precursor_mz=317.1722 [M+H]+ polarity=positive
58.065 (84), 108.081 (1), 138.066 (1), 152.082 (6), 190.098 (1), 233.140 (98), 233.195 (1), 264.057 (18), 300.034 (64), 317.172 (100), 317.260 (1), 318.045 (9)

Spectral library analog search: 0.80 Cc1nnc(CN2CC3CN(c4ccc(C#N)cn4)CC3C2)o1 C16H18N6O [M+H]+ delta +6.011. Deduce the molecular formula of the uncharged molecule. C15H20N6O2. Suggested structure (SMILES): COc1ccnc(N2CC3CN(Cc4nc(C)no4)CC3C2)n1. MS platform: Orbitrap ID-X. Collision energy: 20% (normalized).
